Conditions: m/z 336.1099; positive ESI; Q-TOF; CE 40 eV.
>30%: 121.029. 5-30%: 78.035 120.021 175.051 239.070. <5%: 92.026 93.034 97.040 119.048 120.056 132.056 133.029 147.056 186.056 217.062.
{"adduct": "[M+H]+", "precursor_ion": "C17H14N5O3+", "formula": "C17H13N5O3", "smiles": "Cc1nc(COc2ccccc2-c2nc(-c3ccccn3)no2)no1"}
